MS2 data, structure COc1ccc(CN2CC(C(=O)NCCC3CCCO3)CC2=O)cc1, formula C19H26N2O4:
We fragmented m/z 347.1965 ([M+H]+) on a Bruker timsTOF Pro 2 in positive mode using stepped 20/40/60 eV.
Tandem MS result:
<121.065, 100> = C8H9O+;<239.139, 6> = C12H19N2O3+;<77.039, 5> = C6H5+;<91.054, 4> = C7H7+;<78.046, 3> = C6H6+;<81.070, 2> = C6H9+;<143.082, 2> = C6H11N2O2+
Ion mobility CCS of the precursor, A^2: 181.3
